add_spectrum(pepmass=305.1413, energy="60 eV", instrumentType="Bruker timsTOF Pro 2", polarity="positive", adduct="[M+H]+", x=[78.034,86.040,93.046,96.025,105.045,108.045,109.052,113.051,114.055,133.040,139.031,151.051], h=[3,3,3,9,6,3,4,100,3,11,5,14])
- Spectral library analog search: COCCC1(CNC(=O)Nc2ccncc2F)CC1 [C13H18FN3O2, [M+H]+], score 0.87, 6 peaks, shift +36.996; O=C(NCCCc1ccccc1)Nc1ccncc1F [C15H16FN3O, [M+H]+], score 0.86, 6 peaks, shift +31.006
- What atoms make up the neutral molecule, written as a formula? C15H17FN4O2
- SMILES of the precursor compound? CC(C)Oc1ccc(CNC(=O)Nc2ccncc2F)cn1
- Proposed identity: 1-(3-fluoropyridin-4-yl)-3-{[6-(propan-2-yloxy)pyridin-3-yl]methyl}urea
